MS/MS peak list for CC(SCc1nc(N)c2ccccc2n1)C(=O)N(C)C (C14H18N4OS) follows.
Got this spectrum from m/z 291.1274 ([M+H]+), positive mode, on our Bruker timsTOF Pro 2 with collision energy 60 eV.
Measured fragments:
[102.0345,125] [119.0613,266] [129.0456,1000]
[143.0613,70] [146.0719,50] [159.0797,122]
[190.0441,163]
